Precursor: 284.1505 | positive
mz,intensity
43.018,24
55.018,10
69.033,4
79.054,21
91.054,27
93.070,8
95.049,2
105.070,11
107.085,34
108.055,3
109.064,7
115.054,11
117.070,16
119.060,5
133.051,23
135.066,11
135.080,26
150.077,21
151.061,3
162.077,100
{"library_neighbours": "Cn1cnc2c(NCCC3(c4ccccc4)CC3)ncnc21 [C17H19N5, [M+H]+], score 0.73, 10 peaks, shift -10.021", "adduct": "[M+H-H2O]+", "neutral_mass": "301.1539", "candidate_formulas": "C15H19N5O2 (-0.3 ppm), C11H24FNO7 (+0.4 ppm), C7H21ClFN9O (-1.2 ppm), C15H27NOS2 (+1.3 ppm), C14H23NO6 (+4.2 ppm); 12 CHNOPSFCl formulas within 5 ppm", "formula": "C15H19N5O2", "fragments": "162.077 C7H8N5+, 135.080 C9H11O+, 107.085 C8H11+, 91.054 C7H7+, 43.018 C2H3O+", "smiles": "Cc1cc(C(O)CCNc2ncnc3c2ncn3C)c(C)o1", "instrument": "Orbitrap ID-X", "collision_energy": "60% (normalized)"}
